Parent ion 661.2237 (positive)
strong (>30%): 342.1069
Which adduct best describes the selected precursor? [2M+Na]+. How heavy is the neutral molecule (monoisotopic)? 319.1168. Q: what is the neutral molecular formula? C15H17N3O5. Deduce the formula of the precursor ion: C30H34N6NaO10+. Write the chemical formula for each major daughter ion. 342.1069 C15H17N3NaO5+. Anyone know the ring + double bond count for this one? 9. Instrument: Bruker timsTOF Pro 2. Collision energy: stepped 20/40/60 eV. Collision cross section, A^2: 233.3.
